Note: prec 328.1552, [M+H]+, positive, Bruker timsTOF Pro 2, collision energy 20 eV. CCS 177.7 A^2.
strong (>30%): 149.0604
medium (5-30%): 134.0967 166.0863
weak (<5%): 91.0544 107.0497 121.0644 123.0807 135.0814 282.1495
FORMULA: C19H21NO4
SMILES: Cc1ccc(C(=O)NC(CC)(C(=O)O)c2ccccc2)cc1OC
